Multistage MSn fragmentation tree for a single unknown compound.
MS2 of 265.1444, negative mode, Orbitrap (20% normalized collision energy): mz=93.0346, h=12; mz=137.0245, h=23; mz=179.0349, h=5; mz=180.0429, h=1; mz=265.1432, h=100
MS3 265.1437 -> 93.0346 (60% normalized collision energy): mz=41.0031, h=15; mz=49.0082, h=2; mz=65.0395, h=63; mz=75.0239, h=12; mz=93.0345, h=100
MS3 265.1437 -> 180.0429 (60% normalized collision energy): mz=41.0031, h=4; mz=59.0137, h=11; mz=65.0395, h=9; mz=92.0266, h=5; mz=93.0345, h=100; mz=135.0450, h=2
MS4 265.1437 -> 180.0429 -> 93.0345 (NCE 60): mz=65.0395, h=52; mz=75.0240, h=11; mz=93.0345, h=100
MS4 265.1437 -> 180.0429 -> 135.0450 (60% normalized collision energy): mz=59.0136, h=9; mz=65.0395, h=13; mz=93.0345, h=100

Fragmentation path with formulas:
C15H21O4- -(C9H16O3)-> C6H5O-
C15H21O4- -(C6H13)-> C9H8O4- -(C3H3O3)-> C6H5O-
C15H21O4- -(C6H13)-> C9H8O4- -(CHO2)-> C8H7O2-
Q: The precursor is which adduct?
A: [M-H]-
Q: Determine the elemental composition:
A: C15H22O4
Q: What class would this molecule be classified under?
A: Lipids and lipid-like molecules > Prenol lipids > Sesquiterpenoids
Q: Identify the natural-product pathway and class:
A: Terpenoids; Sesquiterpenoids
Q: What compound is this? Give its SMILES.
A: OC(C)(CCCC(C)C)c1ccc(C(=O)O)cc1O
Q: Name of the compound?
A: S-Sydonic acid
